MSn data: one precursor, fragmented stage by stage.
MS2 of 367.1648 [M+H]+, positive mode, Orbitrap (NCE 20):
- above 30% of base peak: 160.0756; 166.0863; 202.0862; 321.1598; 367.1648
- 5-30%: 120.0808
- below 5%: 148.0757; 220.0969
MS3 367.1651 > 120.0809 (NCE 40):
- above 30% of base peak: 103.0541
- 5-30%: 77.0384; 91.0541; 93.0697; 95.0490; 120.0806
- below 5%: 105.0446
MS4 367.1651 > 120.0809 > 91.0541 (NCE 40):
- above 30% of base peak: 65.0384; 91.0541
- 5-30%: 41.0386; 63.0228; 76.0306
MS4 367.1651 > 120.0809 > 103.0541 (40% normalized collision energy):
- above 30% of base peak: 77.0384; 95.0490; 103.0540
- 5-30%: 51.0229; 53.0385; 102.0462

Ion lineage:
C21H23N2O4+ -(C13H13NO4)-> C8H10N+ -(CH3N)-> C7H7+
C21H23N2O4+ -(C13H13NO4)-> C8H10N+ -(H3N)-> C8H7+
formula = C21H22N2O4
class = Amino acids, peptides, and analogues
smiles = COc1cccc2ccn(CCC(=O)NC(Cc3ccccc3)C(=O)O)c12
name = EiM08-13459
